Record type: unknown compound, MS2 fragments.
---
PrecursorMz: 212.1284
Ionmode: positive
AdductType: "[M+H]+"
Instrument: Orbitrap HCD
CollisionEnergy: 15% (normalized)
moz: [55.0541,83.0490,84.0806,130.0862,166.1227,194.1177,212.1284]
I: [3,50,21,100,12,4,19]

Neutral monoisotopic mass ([M+H]+): 212.1284 - 1.0073 = 211.1211 Da
Accurate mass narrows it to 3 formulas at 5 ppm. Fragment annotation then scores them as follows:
C11H17NO3 +1.3 ppm, 100%
C9H19F2NS +2.4 ppm, 12%
C8H18FNO4 -4.1 ppm, 0%
For C11H17NO3, m/z 130.0862 corresponds to C6H12NO2+; C9H19F2NS offers no such fragment.
Highest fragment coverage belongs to C11H17NO3, which deviates by +1.3 ppm and has RDBE 4.
Major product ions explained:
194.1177 C11H16NO2+, loss of water (H2O)
166.1227 C10H16NO+, loss of formic acid (or H2O + CO) (CH2O2)
130.0862 C6H12NO2+, loss of C5H6O
84.0806 C5H10N+, loss of C6H8O3; tetrahydropyridinium (piperidine type)
83.0490 C5H7O+, loss of C6H11NO2
Explained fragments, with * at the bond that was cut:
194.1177 *C(=O)C1CCCCN1C(=O)C1CC1C
166.1227 *C1CCCCN1C(=O)C1CC1C
130.0862 *N1CCCCC1C(=O)O
84.0806 *C1CCCCN1*
Spectrum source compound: CC1CC1C(=O)N1CCCCC1C(=O)O, C11H17NO3.
